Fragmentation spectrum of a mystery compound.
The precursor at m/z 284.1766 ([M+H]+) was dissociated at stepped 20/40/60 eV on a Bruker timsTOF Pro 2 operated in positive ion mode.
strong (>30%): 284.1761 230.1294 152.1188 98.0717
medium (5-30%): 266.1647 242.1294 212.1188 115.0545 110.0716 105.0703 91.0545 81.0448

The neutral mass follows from [M+H]+ as 284.1766 - 1.0073 = 283.1693 Da.
Formula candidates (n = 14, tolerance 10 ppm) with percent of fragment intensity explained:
C14H22FN3O2 -1.0 ppm, 61%
C17H21N3O +3.0 ppm, 100%
C7H19F2N9O +4.5 ppm, 86%
C10H18FN9 +8.5 ppm, 69%
The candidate C17H21N3O wins on explained fragment intensity; error +3.0 ppm, RDBE 9.
Sub-formulas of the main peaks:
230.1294 C13H16N3O+, loss of C4H6
212.1188 C13H14N3+, loss of C4H8O
152.1188 C8H14N3+, loss of C9H8O
115.0545 C9H7+, loss of C8H15N3O
110.0716 C5H8N3+, loss of C12H14O
105.0703 C8H9+, loss of C9H13N3O
98.0717 C4H8N3+, loss of C13H14O
91.0545 C7H7+, loss of C10H15N3O; benzyl/tropylium
81.0448 C4H5N2+, loss of C13H17NO
Verdict: c1(CCC(=O)Nc2c(C)cnn2CC2CC2)ccccc1 (formula C17H21N3O).
